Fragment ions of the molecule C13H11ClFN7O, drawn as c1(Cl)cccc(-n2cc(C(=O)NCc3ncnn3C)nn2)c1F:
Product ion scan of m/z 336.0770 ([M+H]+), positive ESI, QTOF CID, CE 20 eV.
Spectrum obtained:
336.077=22.3 C13H12ClFN7O+|308.071=14.4|281.060=16.7|253.066=6.5|225.023=7.0|135.067=9.6|124.050=3.5 C5H6N3O+|113.083=3.3 C4H9N4+|97.063=34.9|96.056=100.0 C4H6N3+
